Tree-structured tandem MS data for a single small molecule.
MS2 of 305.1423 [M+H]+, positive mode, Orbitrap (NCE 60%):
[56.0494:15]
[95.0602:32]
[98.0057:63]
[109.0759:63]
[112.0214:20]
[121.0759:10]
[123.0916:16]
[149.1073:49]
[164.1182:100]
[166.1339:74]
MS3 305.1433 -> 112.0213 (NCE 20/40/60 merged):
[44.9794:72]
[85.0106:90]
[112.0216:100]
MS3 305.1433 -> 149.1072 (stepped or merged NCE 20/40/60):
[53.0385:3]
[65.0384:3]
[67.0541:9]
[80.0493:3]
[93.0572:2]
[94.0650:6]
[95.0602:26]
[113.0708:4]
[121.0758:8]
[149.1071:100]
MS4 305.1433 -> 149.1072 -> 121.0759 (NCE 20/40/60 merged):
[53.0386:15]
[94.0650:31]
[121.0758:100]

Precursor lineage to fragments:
C15H21N4OS+ -(C10H15N3O)-> C5H6NS+
C15H21N4OS+ -(C6H8N2OS)-> C9H13N2+ -(C2H4)-> C7H9N2+
formula	C15H20N4OS
smiles	c1c(C2CCN(C(=O)CCc3cncs3)CC2)n[nH]c1C
